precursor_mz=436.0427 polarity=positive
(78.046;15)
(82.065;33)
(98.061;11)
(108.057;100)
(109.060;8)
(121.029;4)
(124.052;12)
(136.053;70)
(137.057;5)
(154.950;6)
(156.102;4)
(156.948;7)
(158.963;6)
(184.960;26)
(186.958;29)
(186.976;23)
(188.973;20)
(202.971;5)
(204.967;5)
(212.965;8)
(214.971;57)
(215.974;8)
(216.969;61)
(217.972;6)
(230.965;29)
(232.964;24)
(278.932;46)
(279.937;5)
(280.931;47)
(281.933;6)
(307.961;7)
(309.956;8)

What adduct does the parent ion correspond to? [M+H]+
Exact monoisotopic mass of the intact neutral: 435.0351
Deduce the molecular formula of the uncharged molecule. C16H22BrNO6S
What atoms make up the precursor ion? C16H23BrNO6S+
Assign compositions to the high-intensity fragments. 278.932 C8H8BrO4S+, 214.971 C8H8BrO2+, 136.053 C8H8O2+, 108.057 C7H8O+, 82.065 C5H8N+
Functional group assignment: ester, methoxy, sulfonamide, benzene ring, piperidine, aryl bromide
Propose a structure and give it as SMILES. c1(S(=O)(=O)N2CCC(C(=O)OCC)CC2)cc(OC)c(Br)cc1OC
Instrument: Bruker timsTOF Pro 2
CE: 40 eV
Collision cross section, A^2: 188.7
